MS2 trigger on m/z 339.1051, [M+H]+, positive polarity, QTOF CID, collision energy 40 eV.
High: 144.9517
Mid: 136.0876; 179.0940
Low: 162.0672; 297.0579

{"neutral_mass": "338.0968", "neutral_losses": "C3H6 (propene) to 297.0579", "formula": "C15H19ClN4OS", "rdbe": "8", "groups": "amide, piperidine, thiophene, aryl chloride", "smiles": "CC(C)n1cnnc1C1CCCN(C(=O)c2sccc2Cl)C1"}
